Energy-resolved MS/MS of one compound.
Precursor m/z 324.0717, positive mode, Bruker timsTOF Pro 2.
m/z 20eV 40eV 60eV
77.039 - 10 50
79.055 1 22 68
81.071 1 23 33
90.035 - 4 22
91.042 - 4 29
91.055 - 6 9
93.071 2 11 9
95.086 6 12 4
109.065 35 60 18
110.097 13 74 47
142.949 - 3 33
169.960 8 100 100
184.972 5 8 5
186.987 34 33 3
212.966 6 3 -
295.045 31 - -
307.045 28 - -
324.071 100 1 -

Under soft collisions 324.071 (C14H19BrN3O+) leads; under hard collisions 169.960 (C6H5BrN+) leads.
{"adduct": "[M+H]+", "formula": "C14H18BrN3O", "smiles": "O=C(NCc1ccc(Br)cn1)C1NCC12CCCC2"}
